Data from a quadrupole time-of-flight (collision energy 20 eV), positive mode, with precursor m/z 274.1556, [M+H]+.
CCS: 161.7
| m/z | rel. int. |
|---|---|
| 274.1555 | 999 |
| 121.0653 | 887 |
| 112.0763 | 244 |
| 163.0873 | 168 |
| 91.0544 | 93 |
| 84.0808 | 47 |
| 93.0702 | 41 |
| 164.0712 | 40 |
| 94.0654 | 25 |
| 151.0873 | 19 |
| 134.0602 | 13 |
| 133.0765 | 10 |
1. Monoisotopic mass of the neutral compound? 273.1477
2. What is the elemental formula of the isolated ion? C15H20N3O2+
3. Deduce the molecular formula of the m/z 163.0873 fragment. C9H11N2O+
4. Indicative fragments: 91.0544 = benzyl/tropylium; 84.0808 = tetrahydropyridinium (piperidine type)
5. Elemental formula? C15H19N3O2
6. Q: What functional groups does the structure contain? methoxy; secondary amine; benzene ring; piperidine
7. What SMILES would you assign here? C1CNCCC1c1nc(Cc2ccccc2OC)no1
